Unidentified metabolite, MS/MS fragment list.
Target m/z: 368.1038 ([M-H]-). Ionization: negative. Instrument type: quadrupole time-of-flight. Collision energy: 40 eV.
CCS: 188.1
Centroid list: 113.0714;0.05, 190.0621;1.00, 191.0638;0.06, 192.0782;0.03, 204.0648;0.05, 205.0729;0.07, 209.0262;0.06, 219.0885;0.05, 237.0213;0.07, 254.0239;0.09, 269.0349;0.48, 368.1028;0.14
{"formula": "C14H19N5O5S", "smiles": "CC(C)NC(=O)CNS(=O)(=O)c1cnc2c(c1)c(=O)n(C)c(=O)n2C"}
